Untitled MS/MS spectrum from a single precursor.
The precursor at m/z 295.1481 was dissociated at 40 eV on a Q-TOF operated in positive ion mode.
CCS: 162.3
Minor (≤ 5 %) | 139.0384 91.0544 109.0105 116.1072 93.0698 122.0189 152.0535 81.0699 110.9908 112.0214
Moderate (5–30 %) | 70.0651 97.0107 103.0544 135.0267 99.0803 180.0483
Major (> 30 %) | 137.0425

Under [M+H]+, neutral M equals 295.1481 - 1.0073 = 294.1408 Da.
Filtering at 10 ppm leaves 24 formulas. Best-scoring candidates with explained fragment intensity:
C12H23FN2O3S -1.8 ppm, 26%
C15H22N2O2S +2.1 ppm, 97%
C10H23ClN6S +5.0 ppm, 25%
C8H19FN8OS +7.4 ppm, 82%
C15H19FN2O3 +9.7 ppm, 27%
Assigned: C15H22N2O2S; ppm error +2.1; rings + double bonds 6.
Subformula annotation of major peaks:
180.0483 C9H10NOS+, loss of C6H13NO
137.0425 C8H9S+, loss of C7H14N2O2
135.0267 C8H7S+, loss of C7H16N2O2
99.0803 C6H11O+, loss of C9H12N2OS
97.0107 C5H5S+, loss of C10H18N2O2
70.0651 C4H8N+, loss of C11H15NO2S; pyrrolinium (proline/pyrrolidine immonium)
Identified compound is N-[1-(oxolan-2-yl)ethyl]-2-(thiophen-2-yl)pyrrolidine-1-carboxamide; C15H22N2O2S; CC(NC(=O)N1CCCC1c1cccs1)C1CCCO1
Stereo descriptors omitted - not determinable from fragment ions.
